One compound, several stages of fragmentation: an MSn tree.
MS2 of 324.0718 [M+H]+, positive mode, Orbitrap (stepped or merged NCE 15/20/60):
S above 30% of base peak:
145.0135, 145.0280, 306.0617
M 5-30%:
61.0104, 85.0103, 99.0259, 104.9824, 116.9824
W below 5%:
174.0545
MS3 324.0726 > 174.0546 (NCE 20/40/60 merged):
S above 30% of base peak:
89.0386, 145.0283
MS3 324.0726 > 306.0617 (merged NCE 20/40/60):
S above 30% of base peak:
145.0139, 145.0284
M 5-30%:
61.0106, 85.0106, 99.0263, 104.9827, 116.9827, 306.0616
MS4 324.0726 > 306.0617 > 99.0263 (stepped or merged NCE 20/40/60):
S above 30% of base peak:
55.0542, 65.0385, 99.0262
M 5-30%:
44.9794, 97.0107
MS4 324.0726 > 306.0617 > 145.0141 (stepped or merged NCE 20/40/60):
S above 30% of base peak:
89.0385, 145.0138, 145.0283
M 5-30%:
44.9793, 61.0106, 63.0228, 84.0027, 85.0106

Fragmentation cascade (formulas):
C15H18NO3S2+ -(C5H10OS2)-> C10H8NO2+
C15H18NO3S2+ -(H2O)-> C15H16NO2S2+ -(C10H9NO2S)-> C5H7S+
C15H18NO3S2+ -(H2O)-> C15H16NO2S2+ -(C9H7NO2)-> C6H9S2+
- Suggest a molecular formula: C15H17NO3S2
- Structure, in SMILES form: O=C(NCC1(O)CSCCSC1)c1cc2ccccc2o1
